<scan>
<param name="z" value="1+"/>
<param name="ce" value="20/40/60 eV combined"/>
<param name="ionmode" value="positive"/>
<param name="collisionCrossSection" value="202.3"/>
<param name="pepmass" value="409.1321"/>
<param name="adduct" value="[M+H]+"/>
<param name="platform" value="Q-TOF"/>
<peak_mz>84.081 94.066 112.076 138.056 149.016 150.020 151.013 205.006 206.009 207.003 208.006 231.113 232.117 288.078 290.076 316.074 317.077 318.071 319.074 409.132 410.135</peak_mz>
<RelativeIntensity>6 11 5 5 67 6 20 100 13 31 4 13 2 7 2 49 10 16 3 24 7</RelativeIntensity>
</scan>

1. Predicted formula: C23H21ClN2O3
2. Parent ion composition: C23H22ClN2O3+
3. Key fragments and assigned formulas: 316.074 C17H15ClNO3+; 231.113 C13H15N2O2+; 205.006 C11H6ClO2+; 149.016 C9H6Cl+; 94.066 C6H8N+
4. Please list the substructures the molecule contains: amide; benzene ring; piperidine; furan; aryl chloride
5. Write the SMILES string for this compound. O=C(Nc1ccccc1)C1CCCN(C(=O)c2ccc(-c3ccccc3Cl)o2)C1
